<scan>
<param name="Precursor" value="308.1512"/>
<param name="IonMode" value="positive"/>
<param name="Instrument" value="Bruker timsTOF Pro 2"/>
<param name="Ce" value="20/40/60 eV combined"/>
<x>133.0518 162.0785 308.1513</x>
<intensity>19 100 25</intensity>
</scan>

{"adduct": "[M+H]+", "neutral_mass": "307.1433", "candidate_formulas": "C9H19ClFN9 (+1.1 ppm), C17H17N5O (+2.0 ppm), C17H25NS2 (+3.5 ppm), C15H27Cl2NO (-9.9 ppm); 25 CHNOPSFCl formulas within 10 ppm", "formula": "C17H17N5O", "fragments": "162.0785 C7H8N5+; 133.0518 C6H5N4+", "smiles": "Cn1ncc2c(N3CC=C(c4ccc(O)cc4)CC3)ncnc21"}
